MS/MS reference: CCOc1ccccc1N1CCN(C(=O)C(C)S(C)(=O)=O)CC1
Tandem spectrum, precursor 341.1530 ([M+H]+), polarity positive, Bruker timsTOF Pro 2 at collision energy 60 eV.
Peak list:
• 77.039/27% C6H5+
• 79.054/13% C6H7+
• 91.054/10% C7H7+
• 93.034/7% C6H5O+
• 94.065/15% C6H8N+
• 95.049/28% C6H7O+
• 98.060/9% C5H8NO+
• 104.049/8% C7H6N+
• 106.065/46% C7H8N+
• 118.065/10% C8H8N+
• 120.045/91% C7H6NO+
• 122.060/50% C7H8NO+
• 130.066/9% C9H8N+
• 134.061/100% C8H8NO+
• 135.068/56% C8H9NO+
• 146.036/13%
• 148.076/41% C9H10NO+
• 149.084/40% C9H11NO+
• 150.091/47% C9H12NO+
• 164.108/90% C10H14NO+
Ion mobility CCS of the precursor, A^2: 176.7
